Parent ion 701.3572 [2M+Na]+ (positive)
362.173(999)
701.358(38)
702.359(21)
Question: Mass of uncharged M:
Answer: 339.1834
Question: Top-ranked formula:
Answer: C21H25NO3
Question: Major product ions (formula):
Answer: 362.173 C21H25NNaO3+
Question: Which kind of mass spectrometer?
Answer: Bruker timsTOF Pro 2
Question: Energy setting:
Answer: stepped 20/40/60 eV
Question: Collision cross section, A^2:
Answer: 253.3
